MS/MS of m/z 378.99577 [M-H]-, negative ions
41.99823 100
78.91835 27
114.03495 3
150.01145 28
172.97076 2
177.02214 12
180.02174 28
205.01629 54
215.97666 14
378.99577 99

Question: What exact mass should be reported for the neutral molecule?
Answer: 380.0040
Question: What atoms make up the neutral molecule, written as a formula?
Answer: C15H14BrClN4O
Question: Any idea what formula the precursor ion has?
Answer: C15H13BrClN4O-
Question: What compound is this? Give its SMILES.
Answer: Cc1c(Br)c(C(=O)NCc2cc3cc(Cl)ccc3[nH]2)nn1C
Question: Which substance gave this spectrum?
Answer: 4-bromo-N-[(5-chloro-1H-indol-2-yl)methyl]-1,5-dimethyl-1H-pyrazole-3-carboxamide
Question: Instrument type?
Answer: Orbitrap ID-X, MSn scans merged into one pseudo-MS2
Question: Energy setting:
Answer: merged NCE 20/30/40/60
